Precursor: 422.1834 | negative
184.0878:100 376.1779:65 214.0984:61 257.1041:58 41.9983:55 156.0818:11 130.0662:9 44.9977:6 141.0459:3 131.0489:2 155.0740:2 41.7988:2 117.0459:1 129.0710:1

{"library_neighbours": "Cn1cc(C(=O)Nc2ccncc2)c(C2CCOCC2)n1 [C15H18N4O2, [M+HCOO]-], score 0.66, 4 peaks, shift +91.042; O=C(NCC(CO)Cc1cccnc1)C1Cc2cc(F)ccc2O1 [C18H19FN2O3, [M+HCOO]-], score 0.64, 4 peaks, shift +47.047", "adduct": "[M+HCOO]-", "candidate_formulas": "C21H23N5O2 (+0.1 ppm), C16H24ClN9 (+2.3 ppm), C10H25F2N7O6 (+4.7 ppm); 30 CHNOPSFCl formulas within 5 ppm", "formula": "C21H23N5O2", "smiles": "Cc1cnccc1CCNC(=O)Nc1cccc(-c2n[nH]c3c2COCC3)c1", "instrument": "Orbitrap ID-X, MSn scans merged into one pseudo-MS2", "collision_energy": "NCE 15/20/40/60 merged"}
